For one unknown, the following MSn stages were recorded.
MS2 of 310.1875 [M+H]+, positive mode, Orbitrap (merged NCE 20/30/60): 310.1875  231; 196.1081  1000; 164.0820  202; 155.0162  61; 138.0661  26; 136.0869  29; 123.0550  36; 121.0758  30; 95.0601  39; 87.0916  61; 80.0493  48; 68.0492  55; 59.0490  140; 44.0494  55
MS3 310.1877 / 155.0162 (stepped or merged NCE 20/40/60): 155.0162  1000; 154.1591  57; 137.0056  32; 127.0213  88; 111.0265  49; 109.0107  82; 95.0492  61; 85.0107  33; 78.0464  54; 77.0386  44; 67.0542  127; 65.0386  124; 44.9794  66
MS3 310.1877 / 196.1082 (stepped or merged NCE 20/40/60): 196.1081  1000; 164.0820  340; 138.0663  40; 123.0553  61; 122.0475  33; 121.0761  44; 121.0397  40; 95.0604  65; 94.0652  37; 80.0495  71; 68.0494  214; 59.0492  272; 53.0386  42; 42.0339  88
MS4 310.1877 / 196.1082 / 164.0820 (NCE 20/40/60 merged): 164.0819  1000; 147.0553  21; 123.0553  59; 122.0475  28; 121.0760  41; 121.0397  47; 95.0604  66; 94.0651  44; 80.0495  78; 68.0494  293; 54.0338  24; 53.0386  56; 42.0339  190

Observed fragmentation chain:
C14H24N5O3+, minus C5H10N2O gives C9H14N3O2+, minus CH4O gives C8H10N3O+
{"formula": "C14H23N5O3", "smiles": "COCCn1nc(C)c(NC(=O)N2CCNC(=O)C2C)c1C"}
